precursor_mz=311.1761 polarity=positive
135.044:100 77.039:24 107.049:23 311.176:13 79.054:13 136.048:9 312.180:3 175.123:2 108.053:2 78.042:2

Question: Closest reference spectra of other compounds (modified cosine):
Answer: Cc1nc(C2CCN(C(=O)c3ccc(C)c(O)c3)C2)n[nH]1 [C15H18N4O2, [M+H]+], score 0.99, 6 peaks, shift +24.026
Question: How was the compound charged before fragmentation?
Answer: [M+H]+
Question: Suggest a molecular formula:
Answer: C19H22N2O2
Question: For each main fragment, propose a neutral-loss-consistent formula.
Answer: 135.044 C8H7O2+, 107.049 C7H7O+, 79.054 C6H7+, 77.039 C6H5+
Question: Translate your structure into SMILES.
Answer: Cc1cccc(N2CCN(C(=O)c3ccc(C)c(O)c3)CC2)c1
Question: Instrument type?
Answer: Bruker timsTOF Pro 2
Question: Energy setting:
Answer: stepped 20/40/60 eV
Question: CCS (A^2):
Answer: 183.2
